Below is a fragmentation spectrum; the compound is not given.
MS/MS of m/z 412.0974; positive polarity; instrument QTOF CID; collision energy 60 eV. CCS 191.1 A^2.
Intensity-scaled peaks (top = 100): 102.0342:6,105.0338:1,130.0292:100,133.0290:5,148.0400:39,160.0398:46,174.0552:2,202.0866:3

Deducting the [M+H]+ adduct from the precursor gives 412.0974 - 1.0073 = 411.0901 Da.
There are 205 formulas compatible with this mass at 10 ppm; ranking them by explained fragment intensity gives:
C21H13N7OS -0.3 ppm, 100%
C15H12F3N7O4 -0.4 ppm, 100%
C22H19Cl2N3O -1.0 ppm, 100%
C28H13NO3 +1.4 ppm, 100%
C20H17N3O5S +3.0 ppm, 100%
Fragments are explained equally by C20H17N3O5S and C28H13NO3; identified formula C20H17N3O5S (+3.0 ppm, RDBE 14).
How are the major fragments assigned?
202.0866 C12H12NO2+, loss of C8H6N2O3S
160.0398 C9H6NO2+, loss of C11H12N2O3S
148.0400 C8H6NO2+, loss of C12H12N2O3S
133.0290 C8H5O2+, loss of C12H13N3O3S
130.0292 C8H4NO+, loss of C12H14N2O4S
102.0342 C7H4N+, loss of C13H14N2O5S
Fragment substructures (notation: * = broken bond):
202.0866 *C(C(C)C)N1C(=O)c2ccccc2C1=O
160.0398 *C(*)N1C(=O)c2ccccc2C1=O
148.0400 *N1C(=O)c2ccccc2C1=O
133.0290 *C(=O)c1ccccc1C(*)=O
These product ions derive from c1c(COC(=O)C(C(C)C)N2C(=O)c3ccccc3C2=O)nc2sccn2c1=O, molecular formula C20H17N3O5S.
